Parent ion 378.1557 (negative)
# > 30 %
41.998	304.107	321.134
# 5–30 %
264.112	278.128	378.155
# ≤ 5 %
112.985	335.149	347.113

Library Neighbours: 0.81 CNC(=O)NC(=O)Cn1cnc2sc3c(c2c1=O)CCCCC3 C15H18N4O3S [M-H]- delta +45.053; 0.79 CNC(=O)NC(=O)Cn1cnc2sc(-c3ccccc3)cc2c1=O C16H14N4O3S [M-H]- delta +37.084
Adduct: [M-H]-
Neutral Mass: 379.1644
Formula: C20H21N5O3
Fragments: 321.134 C18H17N4O2-; 304.107 C18H14N3O2-; 278.128 C17H16N3O-; 264.112 C16H14N3O-; 41.998 CNO-
Smiles: CNC(=O)NC(=O)Cn1c2c(c(=O)n3nc(-c4cccc(C)c4)cc13)CCC2
Instrument: Orbitrap ID-X
Collision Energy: NCE 20
